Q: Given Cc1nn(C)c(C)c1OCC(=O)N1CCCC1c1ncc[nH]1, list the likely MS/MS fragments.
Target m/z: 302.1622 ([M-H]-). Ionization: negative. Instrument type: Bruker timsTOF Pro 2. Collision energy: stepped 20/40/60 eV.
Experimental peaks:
107.0619,421 / 110.0488,219 / 119.0601,462 / 125.0715,956 / 136.0873,190 / 176.0830,275 / 182.0936,227 / 302.1625,999
CCS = 172.5
